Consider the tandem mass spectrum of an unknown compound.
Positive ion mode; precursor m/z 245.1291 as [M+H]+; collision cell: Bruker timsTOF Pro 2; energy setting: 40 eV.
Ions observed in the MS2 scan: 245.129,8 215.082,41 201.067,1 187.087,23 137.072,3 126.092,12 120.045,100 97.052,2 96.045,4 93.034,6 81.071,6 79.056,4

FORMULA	C14H16N2O2
GROUPS	phenol, benzene ring, pyrimidine
SMILES	CCC(C)c1cc(=O)[nH]c(-c2cccc(O)c2)n1
NAME	6-(butan-2-yl)-2-(3-hydroxyphenyl)-3,4-dihydropyrimidin-4-one
